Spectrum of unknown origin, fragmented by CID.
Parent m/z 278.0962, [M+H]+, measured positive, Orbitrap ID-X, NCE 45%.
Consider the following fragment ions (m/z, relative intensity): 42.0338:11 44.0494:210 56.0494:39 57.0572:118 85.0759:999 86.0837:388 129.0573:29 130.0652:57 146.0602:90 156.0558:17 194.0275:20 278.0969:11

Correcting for [M+H]+, the parent compound comes out at 278.0962 - 1.0073 = 277.0889 Da.
formula_candidates=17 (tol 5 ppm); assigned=C13H15N3O2S; error=+1.5 ppm; rdbe=8
Identify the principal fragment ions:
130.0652 C9H8N+, loss of C4H8N2O2S
86.0837 C4H10N2+, loss of C9H6NO2S
85.0759 C4H9N2+, loss of C9H7NO2S
57.0572 C3H7N+, loss of C10H9N2O2S
56.0494 C3H6N+, loss of C10H10N2O2S
44.0494 C2H6N+, loss of C11H10N2O2S
Possible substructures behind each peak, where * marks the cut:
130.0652 *c1cccc2cnccc12
86.0837 *N1CCNCC1
85.0759 *N1CCNCC1
Here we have C-1, C13H15N3O2S, whose SMILES is O=S(=O)(c1cccc2cnccc12)N1CCNCC1.
Chemotaxonomic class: Isoquinolines and derivatives
